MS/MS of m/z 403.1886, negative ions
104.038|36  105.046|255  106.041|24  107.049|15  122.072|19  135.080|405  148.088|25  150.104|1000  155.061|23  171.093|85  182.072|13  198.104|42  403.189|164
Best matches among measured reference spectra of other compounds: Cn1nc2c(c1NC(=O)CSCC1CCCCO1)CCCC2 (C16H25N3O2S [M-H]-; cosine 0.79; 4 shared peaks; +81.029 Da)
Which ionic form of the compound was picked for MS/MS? [M-H]-
Possible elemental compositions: C14H34ClFN6S2 (0.0 ppm), C22H24N6O2 (-0.5 ppm), C12H30FN6O6P (+2.5 ppm), C12H33N6O5PS (-3.0 ppm); 61 CHNOPSFCl formulas within 5 ppm
Neutral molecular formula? C22H24N6O2
Which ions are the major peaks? 198.104 C12H12N3-, 171.093 C11H11N2-, 150.104 C8H12N3-, 135.080 C7H9N3-, 105.046 C6H5N2-, 104.038 C6H4N2-
Unsaturation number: 14
SMILES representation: Cn1nc2c(c1NC(=O)C(=O)N1CCc3c(cnn3-c3ccccc3)C1)CCCC2
MS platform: Orbitrap ID-X, MSn scans merged into one pseudo-MS2
Collision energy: stepped or merged NCE 20/40/45/60
